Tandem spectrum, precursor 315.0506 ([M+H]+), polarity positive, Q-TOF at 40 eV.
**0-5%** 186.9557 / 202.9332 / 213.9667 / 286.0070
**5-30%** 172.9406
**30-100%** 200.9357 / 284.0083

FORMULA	C13H16BrFN2O
NEUTRAL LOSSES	CH5N (methylamine) to 284.0083
SMILES	c1(F)cc(Br)cc(C(=O)N2CCCC2CNC)c1
